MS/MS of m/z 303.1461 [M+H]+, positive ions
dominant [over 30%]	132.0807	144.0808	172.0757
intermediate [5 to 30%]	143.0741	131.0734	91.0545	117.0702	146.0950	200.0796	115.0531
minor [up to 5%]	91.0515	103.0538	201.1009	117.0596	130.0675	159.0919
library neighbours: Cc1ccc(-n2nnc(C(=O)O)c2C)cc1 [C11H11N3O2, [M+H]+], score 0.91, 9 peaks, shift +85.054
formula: C15H18N4O3
smiles: Cc1cccc(-n2nnc(C(=O)NCC(C)C(=O)O)c2C)c1
instrument: Bruker timsTOF Pro 2
collision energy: 40 eV
ccs: 174.1
